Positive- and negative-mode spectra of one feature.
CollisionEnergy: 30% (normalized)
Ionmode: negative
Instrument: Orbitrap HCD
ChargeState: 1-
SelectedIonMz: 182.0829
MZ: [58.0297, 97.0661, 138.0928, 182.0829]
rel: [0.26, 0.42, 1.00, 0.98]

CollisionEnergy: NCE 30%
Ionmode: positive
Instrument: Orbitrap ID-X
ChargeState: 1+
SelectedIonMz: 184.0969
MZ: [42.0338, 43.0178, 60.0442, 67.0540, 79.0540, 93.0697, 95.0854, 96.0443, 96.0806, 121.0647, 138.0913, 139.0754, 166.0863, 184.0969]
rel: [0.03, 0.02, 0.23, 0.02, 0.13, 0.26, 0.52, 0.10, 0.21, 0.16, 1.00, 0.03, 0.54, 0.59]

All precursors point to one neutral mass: 183.0902 from 182.0829 as [M-H]-; 183.0896 from 184.0969 as [M+H]+.
{"formula": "C9H13NO3", "fragments": "from the [M-H]- precursor, 138.0928 C8H12NO-, 97.0661 C6H9O-, 58.0297 C2H4NO-", "smiles": "O=C1CC2CCC(C(=O)O)CC2N1"}
